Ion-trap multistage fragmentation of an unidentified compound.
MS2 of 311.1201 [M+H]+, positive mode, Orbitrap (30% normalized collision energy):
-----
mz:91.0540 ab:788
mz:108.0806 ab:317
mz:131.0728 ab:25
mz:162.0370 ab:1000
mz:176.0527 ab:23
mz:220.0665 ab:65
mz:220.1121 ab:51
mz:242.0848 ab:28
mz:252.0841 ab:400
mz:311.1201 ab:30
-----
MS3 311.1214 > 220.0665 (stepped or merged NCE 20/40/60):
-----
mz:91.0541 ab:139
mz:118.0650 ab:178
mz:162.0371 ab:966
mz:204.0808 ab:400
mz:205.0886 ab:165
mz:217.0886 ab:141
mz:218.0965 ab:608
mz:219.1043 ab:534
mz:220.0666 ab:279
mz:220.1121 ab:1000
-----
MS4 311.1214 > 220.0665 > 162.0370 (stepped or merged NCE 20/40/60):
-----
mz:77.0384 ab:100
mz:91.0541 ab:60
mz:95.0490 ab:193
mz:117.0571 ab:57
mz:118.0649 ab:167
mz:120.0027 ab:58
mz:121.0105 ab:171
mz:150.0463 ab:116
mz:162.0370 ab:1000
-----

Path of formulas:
C18H19N2OS+ -(C7H7)-> C11H12N2OS+ -(C2H4NO)-> C9H8NS+
What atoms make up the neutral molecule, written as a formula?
C18H18N2OS
Output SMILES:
Cn1cc(SCC(=O)NCc2ccccc2)c2ccccc21
